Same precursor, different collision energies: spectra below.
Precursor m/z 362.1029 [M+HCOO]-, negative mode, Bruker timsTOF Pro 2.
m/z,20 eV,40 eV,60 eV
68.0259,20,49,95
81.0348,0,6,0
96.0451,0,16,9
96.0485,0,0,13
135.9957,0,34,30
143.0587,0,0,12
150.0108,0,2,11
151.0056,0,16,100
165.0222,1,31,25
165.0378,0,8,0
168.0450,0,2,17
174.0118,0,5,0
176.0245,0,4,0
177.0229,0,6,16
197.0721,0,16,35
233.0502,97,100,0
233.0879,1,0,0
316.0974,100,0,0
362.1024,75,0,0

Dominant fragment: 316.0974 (C15H15ClN5O-) at low energy, 151.0056 (C7H4ClN2-) at high energy.
Peak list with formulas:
316.0974 C15H15ClN5O-; 233.0502 C12H10ClN2O-; 197.0721 C12H9N2O-; 177.0229 C9H6ClN2-; 165.0222 C8H6ClN2-; 151.0056 C7H4ClN2-; 150.0108 C8H5ClN-; 135.9957 C7H3ClN-
Elemental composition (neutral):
C15H16ClN5O
Please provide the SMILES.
N#Cc1ccc(N2CCCC(O)(Cn3ccnn3)C2)cc1Cl
